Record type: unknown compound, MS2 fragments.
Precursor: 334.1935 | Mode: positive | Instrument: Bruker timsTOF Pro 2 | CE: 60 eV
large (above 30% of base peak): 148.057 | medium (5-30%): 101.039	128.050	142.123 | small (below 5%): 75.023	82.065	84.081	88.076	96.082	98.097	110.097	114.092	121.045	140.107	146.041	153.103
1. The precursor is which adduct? [M+H]+
2. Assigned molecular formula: C18H24FN3O2
3. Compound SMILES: COCCN1CCC(NC(=O)Cc2c[nH]c3cc(F)ccc23)CC1
